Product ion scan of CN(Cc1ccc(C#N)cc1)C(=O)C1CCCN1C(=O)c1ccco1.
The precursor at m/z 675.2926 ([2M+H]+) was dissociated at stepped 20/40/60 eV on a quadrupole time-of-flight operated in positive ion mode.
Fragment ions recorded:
95.0132  17,
164.0714  100,
192.0665  63,
338.1503  31
CCS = 233.1
